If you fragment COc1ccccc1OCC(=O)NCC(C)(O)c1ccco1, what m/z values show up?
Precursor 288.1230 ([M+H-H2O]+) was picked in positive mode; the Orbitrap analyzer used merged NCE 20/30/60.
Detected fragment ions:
[79.054,124] (C6H7+), [91.054,80] (C7H7+), [94.065,77] (C6H8N+), [95.049,171] (C6H7O+), [96.081,86] (C6H10N+), [108.081,145] (C7H10N+), [109.064,72] (C7H9O+), [118.065,67] (C8H8N+), [121.028,94] (C7H5O2+), [122.036,1000] (C7H6O2+), [124.076,204] (C7H10NO+), [125.060,387] (C7H9O2+), [136.076,642] (C8H10NO+), [137.060,256] (C8H9O2+), [137.083,66] (C8H11NO+), [147.068,159] (C9H9NO+), [155.070,82], [165.078,269] (C9H11NO2+), [260.128,68] (C15H18NO3+), [288.123,226] (C16H18NO4+)
